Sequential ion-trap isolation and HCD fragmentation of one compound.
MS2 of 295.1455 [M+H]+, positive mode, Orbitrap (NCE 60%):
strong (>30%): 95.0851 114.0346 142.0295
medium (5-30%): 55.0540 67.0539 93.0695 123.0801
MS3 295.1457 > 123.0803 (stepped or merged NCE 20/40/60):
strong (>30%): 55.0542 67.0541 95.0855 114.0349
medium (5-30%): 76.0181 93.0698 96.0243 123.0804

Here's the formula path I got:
C15H20FN2O3+ -(C7H9FN2O2)-> C8H11O+
- Which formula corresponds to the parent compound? C15H19FN2O3
- Give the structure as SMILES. COC(=O)C1CCCCC1(C)NC(=O)c1ccc(F)cn1
